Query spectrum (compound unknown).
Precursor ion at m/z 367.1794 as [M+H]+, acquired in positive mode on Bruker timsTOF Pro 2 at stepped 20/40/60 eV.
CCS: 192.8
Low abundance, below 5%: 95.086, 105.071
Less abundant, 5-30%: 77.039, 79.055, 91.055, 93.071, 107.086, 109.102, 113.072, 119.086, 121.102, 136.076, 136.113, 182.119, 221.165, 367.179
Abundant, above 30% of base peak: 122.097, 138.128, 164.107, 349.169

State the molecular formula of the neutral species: C19H27ClN2O3
What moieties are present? alcohol; urea; benzene ring; piperidine; aryl chloride
What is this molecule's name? N-[(2S)-2-(4-chlorophenoxy)propyl]-4a-hydroxy-decahydroisoquinoline-2-carboxamide
Annotated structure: CC(CNC(=O)N1CCC2(O)CCCCC2C1)Oc1ccc(Cl)cc1
